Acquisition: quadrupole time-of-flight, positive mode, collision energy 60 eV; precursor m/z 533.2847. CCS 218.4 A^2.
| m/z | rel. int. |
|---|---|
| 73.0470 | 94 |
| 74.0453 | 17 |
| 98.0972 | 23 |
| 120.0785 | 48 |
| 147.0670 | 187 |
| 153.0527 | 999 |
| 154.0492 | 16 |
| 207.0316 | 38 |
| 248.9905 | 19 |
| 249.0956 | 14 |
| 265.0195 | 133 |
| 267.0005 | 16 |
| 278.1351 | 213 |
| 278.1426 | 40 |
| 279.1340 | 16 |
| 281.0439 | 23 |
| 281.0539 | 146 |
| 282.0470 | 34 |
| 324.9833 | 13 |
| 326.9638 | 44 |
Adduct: [2M+Na]+
Formula: C13H21NO4
Fragments: 278.1351 C13H21NNaO4+, 120.0785 C6H11NNa+
Name: 3-methyl-1-(oxane-3-carbonyl)piperidine-2-carboxylic acid
Smiles: CC1CCCN(C(=O)C2CCCOC2)C1C(=O)O
